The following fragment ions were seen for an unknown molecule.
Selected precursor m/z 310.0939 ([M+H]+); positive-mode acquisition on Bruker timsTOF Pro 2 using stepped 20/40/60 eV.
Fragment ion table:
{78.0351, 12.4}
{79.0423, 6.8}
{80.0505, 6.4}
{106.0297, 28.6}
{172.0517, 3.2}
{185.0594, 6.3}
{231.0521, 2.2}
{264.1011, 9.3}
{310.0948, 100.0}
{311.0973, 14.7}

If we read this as [M+H]+, the neutral should be 310.0939 - 1.0073 = 309.0866 Da.
Accurate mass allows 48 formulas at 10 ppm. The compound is C15H11N5O3 (+1.4 ppm, 13 rings plus double bonds).
Annotated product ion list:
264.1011 C15H12N4O+, loss of a nitro radical (NO2)
106.0297 C6H4NO+, loss of C9H8N4O2
80.0505 C5H6N+, loss of C10H6N4O3
79.0423 C5H5N+, loss of C10H7N4O3
78.0351 C5H4N+, loss of C10H8N4O3
Explained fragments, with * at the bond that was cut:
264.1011 *c1ccc(-n2nccc2NC(=O)c2cccnc2)cc1
106.0297 *C(=O)c1cccnc1
80.0505 *c1cccnc1
79.0423 *c1cccnc1
Output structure O=C(Nc1ccnn1-c1ccc([N+](=O)[O-])cc1)c1cccnc1, formula C15H11N5O3.
